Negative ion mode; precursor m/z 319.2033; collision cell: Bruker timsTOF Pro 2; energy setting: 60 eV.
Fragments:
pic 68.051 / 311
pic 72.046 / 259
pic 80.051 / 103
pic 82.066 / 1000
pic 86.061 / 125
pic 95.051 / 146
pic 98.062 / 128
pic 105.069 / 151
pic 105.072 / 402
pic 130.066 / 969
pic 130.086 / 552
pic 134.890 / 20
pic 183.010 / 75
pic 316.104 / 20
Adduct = [M-H]-
Neutral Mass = 320.2100
Precursor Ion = C18H27N2O3-
Fragments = 130.066 C9H8N-; 105.072 C8H9-; 82.066 C5H8N-; 72.046 C3H6NO-; 68.051 C4H6N-
Formula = C18H28N2O3
Rdbe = 6
Groups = alcohol, urea, benzene ring
Smiles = CC(O)CN(C(=O)NC1CCCc2ccc(C)cc21)C(C)CO
Name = 3-(1-hydroxypropan-2-yl)-3-(2-hydroxypropyl)-1-(7-methyl-1,2,3,4-tetrahydronaphthalen-1-yl)urea
